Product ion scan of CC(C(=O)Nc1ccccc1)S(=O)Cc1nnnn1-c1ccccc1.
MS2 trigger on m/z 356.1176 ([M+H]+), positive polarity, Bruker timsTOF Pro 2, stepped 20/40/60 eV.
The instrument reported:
> mz=77.039 int=71 <C6H5+>
> mz=93.057 int=55 <C6H7N+>
> mz=94.065 int=82 <C6H8N+>
> mz=104.050 int=54 <C7H6N+>
> mz=117.058 int=65 <C8H7N+>
> mz=119.062 int=75
> mz=131.060 int=73
> mz=148.076 int=100 <C9H10NO+>
> mz=149.083 int=66
> mz=150.091 int=87 <C9H12NO+>
> mz=166.087 int=54
> mz=207.034 int=100 <C8H7N4OS+>
